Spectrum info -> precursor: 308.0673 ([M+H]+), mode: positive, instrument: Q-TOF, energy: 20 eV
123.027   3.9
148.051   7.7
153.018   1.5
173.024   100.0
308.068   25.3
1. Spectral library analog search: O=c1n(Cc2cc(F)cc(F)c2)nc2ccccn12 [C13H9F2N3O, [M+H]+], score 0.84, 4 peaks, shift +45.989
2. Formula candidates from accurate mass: C9H6F5N7 (-1.5 ppm), C14H11F2N3OS (+3.0 ppm), C11H18ClN3OS2 (+6.6 ppm); 60 CHNOPSFCl formulas within 10 ppm
3. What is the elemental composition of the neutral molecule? C14H11F2N3OS
4. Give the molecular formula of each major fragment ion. 173.024 C8H7F2S+; 148.051 C7H6N3O+; 123.027 C7H7S+
5. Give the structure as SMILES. O=c1n(Cc2ccc(SC(F)F)cc2)nc2ccccn12
6. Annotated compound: 2-({4-[(difluoromethyl)sulfanyl]phenyl}methyl)-2H,3H-[1,2,4]triazolo[4,3-a]pyridin-3-one
